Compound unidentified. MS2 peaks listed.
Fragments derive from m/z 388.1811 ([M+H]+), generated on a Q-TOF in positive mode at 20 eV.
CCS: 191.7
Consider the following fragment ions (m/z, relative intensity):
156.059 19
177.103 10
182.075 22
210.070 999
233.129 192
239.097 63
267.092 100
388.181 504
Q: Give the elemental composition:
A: C19H25N5O2S
Q: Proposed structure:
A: N(CC(=O)Nc1c(C)cccc1C)C(=O)C(C)Sc1nnc(C)n1CC=C
